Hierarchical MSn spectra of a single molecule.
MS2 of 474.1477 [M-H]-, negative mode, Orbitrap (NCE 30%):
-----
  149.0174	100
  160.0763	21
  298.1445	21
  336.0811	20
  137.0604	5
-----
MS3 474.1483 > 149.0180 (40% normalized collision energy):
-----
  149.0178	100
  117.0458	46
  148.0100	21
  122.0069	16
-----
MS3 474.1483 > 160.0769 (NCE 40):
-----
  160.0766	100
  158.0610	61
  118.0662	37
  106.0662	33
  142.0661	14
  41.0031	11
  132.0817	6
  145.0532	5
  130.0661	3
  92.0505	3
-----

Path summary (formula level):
C26H24N3O4S- -(C19H19NO4)-> C7H5N2S-
C26H24N3O4S- -(C16H14N2O3S)-> C10H10NO-
Best-fit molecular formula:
C26H25N3O4S
Proposed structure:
c1cc(C2C(C(=O)Nc3nc4ccccc4s3)=C(C)NC3=C2C(=O)CCC3)c(OC)cc1OC
Best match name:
N-(1,3-BENZOTHIAZOL-2-YL)-4-(2,4-DIMETHOXYPHENYL)-2-METHYL-5-OXO-1,4,5,6,7,8-HEXAHYDROQUINOLINE-3-CARBOXAMIDE
